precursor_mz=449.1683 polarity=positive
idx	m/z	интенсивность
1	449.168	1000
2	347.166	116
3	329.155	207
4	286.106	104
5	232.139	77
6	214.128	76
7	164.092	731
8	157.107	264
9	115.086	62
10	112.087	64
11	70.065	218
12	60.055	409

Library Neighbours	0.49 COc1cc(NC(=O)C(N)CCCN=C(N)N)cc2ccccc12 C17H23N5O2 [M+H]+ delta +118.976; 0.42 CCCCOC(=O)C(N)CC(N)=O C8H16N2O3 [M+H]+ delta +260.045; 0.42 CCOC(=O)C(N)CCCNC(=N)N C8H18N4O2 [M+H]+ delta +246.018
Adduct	[M]+
Formula	C15H27N7O7S
Instrument	Orbitrap ID-X
Collision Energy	NCE 20
